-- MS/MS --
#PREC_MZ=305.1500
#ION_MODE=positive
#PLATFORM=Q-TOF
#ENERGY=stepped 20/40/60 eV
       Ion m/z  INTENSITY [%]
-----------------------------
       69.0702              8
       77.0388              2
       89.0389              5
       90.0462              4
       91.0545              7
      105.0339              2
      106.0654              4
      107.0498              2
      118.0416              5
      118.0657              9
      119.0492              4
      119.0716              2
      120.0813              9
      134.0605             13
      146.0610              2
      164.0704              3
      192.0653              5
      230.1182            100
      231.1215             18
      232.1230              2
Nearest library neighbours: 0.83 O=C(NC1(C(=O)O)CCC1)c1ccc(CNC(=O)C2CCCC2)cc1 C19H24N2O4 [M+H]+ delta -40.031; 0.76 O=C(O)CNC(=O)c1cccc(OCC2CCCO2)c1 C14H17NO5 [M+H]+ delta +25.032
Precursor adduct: [M+H]+
What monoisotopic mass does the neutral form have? 304.1423
Possible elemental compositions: C16H20N2O4 (+1.4 ppm), C9H17FN8O3 (+6.4 ppm), C15H23F2O2P (+7.7 ppm); 29 CHNOPSFCl formulas within 10 ppm
Q: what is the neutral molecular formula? C16H20N2O4
Peak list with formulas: 230.1182 C14H16NO2+; 134.0605 C8H8NO+; 120.0813 C8H10N+; 118.0657 C8H8N+; 69.0702 C5H9+
Annotation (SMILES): O=C(O)CNC(=O)c1ccc(CNC(=O)C2CCCC2)cc1
Best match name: 2-({4-[(cyclopentylformamido)methyl]phenyl}formamido)acetic acid
